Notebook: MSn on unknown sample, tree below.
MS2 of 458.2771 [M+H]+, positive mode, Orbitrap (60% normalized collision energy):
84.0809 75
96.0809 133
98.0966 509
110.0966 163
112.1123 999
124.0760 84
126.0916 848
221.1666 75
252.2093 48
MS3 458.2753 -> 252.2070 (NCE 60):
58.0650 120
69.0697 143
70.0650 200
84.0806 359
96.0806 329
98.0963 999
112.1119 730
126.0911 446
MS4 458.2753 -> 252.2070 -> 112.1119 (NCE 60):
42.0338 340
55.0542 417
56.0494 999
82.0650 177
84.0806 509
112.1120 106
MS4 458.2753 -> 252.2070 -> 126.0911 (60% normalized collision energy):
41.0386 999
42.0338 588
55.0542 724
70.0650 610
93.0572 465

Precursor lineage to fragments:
C24H36N5O4+ -(C10H10N2O3)-> C14H26N3O+ -(C7H12N2O)-> C7H14N+
C24H36N5O4+ -(C10H10N2O3)-> C14H26N3O+ -(C7H14N2)-> C7H12NO+
1. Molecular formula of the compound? C24H35N5O4
2. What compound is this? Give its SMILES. CCN1CCCC1CNC(=O)C1CCN(Cc2nc(-c3ccc(OC)c(OC)c3)no2)CC1
